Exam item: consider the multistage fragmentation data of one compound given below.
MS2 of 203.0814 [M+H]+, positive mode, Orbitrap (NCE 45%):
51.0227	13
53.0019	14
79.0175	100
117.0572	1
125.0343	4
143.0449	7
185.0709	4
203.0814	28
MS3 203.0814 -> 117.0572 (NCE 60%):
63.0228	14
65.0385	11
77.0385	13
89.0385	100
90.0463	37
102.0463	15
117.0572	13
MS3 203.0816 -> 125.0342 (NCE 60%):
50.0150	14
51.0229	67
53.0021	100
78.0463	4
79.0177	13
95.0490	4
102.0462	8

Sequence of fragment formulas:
C11H11N2O2+ -(C6H6)-> C5H5N2O2+
Identify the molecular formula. C11H10N2O2. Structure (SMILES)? O=C(O)c1cc(Cc2ccccc2)[nH]n1.
